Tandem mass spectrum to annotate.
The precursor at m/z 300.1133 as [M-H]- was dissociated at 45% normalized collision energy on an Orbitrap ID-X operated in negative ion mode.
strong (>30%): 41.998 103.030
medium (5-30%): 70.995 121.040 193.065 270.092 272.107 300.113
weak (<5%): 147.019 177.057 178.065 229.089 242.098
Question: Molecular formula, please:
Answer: C19H15N3O
Question: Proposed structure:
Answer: O=C(NN=Cc1ccc2c3c(cccc13)CC2)c1cccnc1
